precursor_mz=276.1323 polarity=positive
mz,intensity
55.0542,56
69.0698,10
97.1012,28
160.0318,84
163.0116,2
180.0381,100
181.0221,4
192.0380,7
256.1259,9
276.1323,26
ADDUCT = [M+H]+
FORMULA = C12H16F3N3O
FRAGMENTS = 256.1259 C12H16F2N3O+; 192.0380 C6H5F3N3O+; 180.0381 C5H5F3N3O+; 160.0318 C5H4F2N3O+; 97.1012 C7H13+; 69.0698 C5H9+; 55.0542 C4H7+
NEUTRAL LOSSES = FH (hydrogen fluoride) to 256.1259
SMILES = CC(C)C1CC(NC(=O)c2[nH]ncc2C(F)(F)F)C1
INSTRUMENT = Orbitrap ID-X
COLLISION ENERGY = 20% (normalized)
